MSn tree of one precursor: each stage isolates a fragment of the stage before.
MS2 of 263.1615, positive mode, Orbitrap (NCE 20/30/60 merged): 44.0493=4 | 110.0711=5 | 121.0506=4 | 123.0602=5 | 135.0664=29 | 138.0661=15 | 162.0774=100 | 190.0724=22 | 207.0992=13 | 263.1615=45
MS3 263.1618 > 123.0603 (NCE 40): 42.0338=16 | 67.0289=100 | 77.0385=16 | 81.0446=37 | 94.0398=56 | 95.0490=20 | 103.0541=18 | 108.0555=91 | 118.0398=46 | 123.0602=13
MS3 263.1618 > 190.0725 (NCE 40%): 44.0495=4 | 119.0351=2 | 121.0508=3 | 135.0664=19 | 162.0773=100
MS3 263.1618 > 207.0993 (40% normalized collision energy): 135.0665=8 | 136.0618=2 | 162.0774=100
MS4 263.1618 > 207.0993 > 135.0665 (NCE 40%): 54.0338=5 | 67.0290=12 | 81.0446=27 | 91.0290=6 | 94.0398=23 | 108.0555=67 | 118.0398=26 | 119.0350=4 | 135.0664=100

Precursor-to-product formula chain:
C12H19N6O+ -(C4H11N)-> C8H8N5O+
C12H19N6O+ -(C4H8)-> C8H11N6O+
Which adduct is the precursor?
[M+H]+
Elemental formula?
C12H18N6O
Annotated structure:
CC(Nc1ncnc2nc[nH]c12)C(=O)NC(C)(C)C
